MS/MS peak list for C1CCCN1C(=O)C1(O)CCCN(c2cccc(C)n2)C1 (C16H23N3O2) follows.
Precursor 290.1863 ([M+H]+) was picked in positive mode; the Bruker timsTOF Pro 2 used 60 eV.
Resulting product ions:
strong (>30%): 92.0503 121.0766 135.0921
medium (5-30%): 99.0688 133.0766 163.0874 173.1080 191.1184
weak (<5%): 65.0395 72.0821 94.0657 98.0605 108.0690 109.0752 110.0607 132.0687 145.0766 147.0926 158.0842 161.1074
CCS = 165.9
